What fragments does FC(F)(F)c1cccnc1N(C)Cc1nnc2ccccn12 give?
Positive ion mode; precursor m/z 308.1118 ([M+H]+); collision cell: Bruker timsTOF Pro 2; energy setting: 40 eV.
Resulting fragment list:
s, >30% at m/z 189.0644.
m, 5-30% at m/z 128.0312,132.0562,148.0376,169.0582,173.0334,200.0439,215.0674.
